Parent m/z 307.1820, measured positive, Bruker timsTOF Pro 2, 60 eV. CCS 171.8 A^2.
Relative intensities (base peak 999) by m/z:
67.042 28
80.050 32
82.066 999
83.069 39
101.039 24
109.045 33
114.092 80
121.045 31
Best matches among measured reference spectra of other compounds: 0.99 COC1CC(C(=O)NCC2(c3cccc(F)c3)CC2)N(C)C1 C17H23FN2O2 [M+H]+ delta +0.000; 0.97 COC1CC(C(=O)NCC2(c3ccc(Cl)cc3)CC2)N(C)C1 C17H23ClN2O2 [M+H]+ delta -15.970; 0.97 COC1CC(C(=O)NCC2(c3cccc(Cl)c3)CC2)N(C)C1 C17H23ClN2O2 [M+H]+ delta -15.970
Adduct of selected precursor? [M+H]+
Q: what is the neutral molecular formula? C17H23FN2O2
Fragment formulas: 121.045 C8H6F+, 114.092 C6H12NO+, 109.045 C7H6F+, 82.066 C5H8N+, 80.050 C5H6N+
Which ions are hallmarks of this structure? 109.045 = fluorobenzyl
Functional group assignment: amide, methoxy, tertiary amine, benzene ring, pyrrolidine, aryl fluoride
Can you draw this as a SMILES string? COC1CC(C(=O)NCC2(c3ccc(F)cc3)CC2)N(C)C1
